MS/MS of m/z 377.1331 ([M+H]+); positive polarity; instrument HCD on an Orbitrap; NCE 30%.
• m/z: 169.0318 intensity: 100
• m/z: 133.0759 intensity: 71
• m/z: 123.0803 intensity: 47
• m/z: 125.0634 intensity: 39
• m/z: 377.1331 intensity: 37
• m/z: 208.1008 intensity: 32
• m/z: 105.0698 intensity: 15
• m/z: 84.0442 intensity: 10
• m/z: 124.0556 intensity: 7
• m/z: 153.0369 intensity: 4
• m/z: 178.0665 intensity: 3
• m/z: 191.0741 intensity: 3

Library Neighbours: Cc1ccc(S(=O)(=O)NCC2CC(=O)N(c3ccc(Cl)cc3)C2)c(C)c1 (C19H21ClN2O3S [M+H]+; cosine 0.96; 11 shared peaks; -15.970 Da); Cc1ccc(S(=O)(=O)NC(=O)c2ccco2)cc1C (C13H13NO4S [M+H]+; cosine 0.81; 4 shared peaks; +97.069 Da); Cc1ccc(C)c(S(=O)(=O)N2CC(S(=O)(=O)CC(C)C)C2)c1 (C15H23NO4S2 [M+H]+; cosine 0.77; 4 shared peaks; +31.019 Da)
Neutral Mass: 376.1257
Candidate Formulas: C19H21FN2O3S (+0.4 ppm), C9H17ClF4N10 (-1.1 ppm), C27H17FO (-1.4 ppm), C18H23ClF2O4 (+1.4 ppm), C14H24F4N2OS2 (-2.1 ppm); 65 CHNOPSFCl formulas within 5 ppm
Formula: C19H21FN2O3S
Precursor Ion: C19H22FN2O3S+
Fragments: 178.0665 C10H9FNO+; 169.0318 C8H9O2S+; 153.0369 C8H9OS+; 124.0556 C7H7FN+; 105.0698 C8H9+; 84.0442 C4H6NO+
Smiles: c1(F)ccc(N2CC(CNS(=O)(=O)c3ccc(C)c(C)c3)CC2=O)cc1
